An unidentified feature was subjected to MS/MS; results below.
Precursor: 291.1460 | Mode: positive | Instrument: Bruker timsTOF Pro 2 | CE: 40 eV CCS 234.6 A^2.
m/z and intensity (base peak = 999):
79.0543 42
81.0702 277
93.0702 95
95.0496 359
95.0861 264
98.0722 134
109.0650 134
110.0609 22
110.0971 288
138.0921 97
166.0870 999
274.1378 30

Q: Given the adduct [M+H]+, what is the neutral mass? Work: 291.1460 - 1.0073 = 290.1387 Da.
Note: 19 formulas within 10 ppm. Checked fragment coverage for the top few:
C11H19FN4O4 -1.1 ppm, 99%
C12H23N2O4P -2.8 ppm, 99%
C14H18N4O3 +2.9 ppm, 99%
Fragment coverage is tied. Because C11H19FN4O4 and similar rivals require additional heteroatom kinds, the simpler C14H18N4O3 is chosen (+2.9 ppm; RDBE 8).
Breaking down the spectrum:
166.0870 C9H12NO2+, loss of C5H7N3O
110.0971 C7H12N+, loss of C7H7N3O3
95.0861 C7H11+, loss of C7H8N4O3
95.0496 C6H7O+, loss of C8H12N4O2
81.0702 C6H9+, loss of C8H10N4O3
Proposed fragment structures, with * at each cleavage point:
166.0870 *CN1C(=O)C2CCCCC2C1=O
81.0702 *C1CCCCC1*
The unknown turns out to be 2-(1,3-dioxo-octahydro-1H-isoindol-2-yl)-N-(1-methyl-1H-pyrazol-3-yl)acetamide; its formula is C14H18N4O3 and its SMILES is n1(C)ccc(NC(=O)CN2C(=O)C3CCCCC3C2=O)n1.
